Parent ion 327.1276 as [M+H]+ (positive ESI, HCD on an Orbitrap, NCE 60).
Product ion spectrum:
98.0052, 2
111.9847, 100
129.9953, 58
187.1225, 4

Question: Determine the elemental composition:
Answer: C17H18N4OS
Question: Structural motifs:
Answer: amide; benzene ring; imidazole; thiazole
Question: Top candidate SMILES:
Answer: CC(C)c1nc2ccccc2n1C1CN(C(=O)c2cscn2)C1
